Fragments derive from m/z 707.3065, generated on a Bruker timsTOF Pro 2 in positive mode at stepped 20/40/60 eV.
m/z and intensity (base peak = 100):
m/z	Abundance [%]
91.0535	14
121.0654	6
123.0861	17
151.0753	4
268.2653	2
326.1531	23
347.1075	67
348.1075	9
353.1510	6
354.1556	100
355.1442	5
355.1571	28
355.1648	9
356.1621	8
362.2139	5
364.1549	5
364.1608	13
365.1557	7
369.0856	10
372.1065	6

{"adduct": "[2M+H]+", "formula": "C18H19N5O3", "fragments": "354.1556 C18H20N5O3+; 121.0654 C8H9O+; 91.0535 C7H7+", "diagnostic_ions": "91.0535 = benzyl/tropylium", "groups": "amide, methoxy, benzene ring", "smiles": "c1c(NC(=O)Cc2cc(OC)ccc2OC)ccc(C)c1-n1cnnn1"}
